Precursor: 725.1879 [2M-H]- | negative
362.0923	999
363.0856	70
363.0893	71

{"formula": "C17H18ClN3O4", "precursor_ion": "C34H35Cl2N6O8-", "instrument": "Bruker timsTOF Pro 2", "collision_energy": "20 eV", "ccs": "257.5"}
